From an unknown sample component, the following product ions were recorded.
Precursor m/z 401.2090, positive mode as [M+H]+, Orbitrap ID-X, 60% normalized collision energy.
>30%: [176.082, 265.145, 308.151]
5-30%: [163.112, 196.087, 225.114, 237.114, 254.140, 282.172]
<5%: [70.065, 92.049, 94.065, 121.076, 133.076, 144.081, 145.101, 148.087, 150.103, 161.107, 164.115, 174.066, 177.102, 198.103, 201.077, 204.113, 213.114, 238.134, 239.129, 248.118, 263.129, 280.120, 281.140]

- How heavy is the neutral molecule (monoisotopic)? 400.2012
- Label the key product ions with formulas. 308.151 C17H18N5O+, 282.172 C16H20N5+, 265.145 C16H17N4+, 254.140 C14H16N5+, 237.114 C14H13N4+, 225.114 C13H13N4+, 196.087 C12H10N3+, 176.082 C9H10N3O+
- Assignment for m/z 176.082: C9H10N3O+
- Write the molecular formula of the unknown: C23H24N6O
- Structural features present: aniline nitrogen, urea, benzene ring, pyridine, pyrrolidine, pyrimidine
- Translate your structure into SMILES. O=C(Nc1ccccc1)N1CCC(Nc2nc(-c3cccnc3)nc3c2CCC3)C1
